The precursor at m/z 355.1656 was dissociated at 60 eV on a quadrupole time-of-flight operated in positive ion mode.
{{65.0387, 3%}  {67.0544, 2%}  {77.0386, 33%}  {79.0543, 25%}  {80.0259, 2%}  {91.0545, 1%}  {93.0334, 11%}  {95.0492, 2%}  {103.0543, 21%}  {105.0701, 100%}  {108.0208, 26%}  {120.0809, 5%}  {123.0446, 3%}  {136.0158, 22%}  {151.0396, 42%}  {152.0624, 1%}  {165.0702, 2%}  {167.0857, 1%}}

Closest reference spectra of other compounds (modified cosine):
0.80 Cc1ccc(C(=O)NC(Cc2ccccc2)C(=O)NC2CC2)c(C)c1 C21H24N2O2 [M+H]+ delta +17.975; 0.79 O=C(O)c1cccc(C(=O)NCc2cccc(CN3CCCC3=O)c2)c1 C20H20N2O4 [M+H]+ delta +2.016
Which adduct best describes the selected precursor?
[M+H]+
Predicted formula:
C20H22N2O4
Formula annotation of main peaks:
151.0396 C8H7O3+, 136.0158 C7H4O3+, 108.0208 C6H4O2+, 105.0701 C8H9+, 103.0543 C8H7+, 93.0334 C6H5O+, 79.0543 C6H7+, 77.0386 C6H5+
What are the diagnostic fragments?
77.0386 = phenyl
Identify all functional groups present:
amide; lactam; phenol; methoxy; benzene ring
Annotated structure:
COc1cccc(C(=O)NCc2cccc(CN3CCCC3=O)c2)c1O
